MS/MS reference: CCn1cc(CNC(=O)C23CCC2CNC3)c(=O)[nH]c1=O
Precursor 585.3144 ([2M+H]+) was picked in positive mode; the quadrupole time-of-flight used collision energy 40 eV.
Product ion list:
- 293.1611|100.0
- 153.0664|24.0
- 141.1030|22.2
CCS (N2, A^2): 234.6
